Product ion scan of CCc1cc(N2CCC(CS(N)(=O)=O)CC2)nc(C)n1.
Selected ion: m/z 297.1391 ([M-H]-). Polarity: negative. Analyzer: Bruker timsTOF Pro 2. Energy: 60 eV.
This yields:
mz,intensity
61.970,10
63.963,29
78.035,5
78.973,82
79.982,100
121.066,4
183.010,2
CCS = 183.4
